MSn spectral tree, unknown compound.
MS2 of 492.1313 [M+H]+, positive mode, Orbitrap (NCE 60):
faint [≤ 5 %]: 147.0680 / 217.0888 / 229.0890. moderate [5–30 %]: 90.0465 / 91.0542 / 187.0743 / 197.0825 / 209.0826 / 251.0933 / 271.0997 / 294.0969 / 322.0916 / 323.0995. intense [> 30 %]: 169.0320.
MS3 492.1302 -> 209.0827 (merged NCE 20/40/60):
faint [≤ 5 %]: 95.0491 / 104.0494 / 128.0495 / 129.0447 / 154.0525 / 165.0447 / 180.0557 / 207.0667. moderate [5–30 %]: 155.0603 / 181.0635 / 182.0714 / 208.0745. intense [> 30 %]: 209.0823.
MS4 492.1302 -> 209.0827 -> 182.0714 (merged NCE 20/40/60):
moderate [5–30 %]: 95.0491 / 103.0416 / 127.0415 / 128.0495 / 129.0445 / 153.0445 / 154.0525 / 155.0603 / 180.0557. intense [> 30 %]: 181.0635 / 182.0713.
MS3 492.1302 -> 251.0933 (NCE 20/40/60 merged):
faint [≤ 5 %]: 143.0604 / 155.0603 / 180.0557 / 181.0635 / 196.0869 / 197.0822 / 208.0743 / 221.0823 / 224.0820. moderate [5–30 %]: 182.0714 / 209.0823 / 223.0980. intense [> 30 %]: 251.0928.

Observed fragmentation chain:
C22H21F3N5O3S+ -(C10H12F3NO3S)-> C12H9N4+ -(CHN)-> C11H8N3+
Q: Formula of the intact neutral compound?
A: C22H20F3N5O3S
Q: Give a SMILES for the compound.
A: c1nc(Nc2ccc3c(c2)CCC(=O)N3)nc(NCc2cccc(S(C)(=O)=O)c2)c1C(F)(F)F
